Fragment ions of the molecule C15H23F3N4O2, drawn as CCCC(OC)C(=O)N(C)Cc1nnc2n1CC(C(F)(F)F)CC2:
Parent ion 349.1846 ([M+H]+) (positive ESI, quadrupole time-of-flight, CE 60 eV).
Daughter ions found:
+++, 30-100%	192.075
++, 5-30%	172.069 152.062 132.057
+, 0-5%	206.090 204.075 154.999 130.047 122.019 121.011 103.036 98.097 82.040
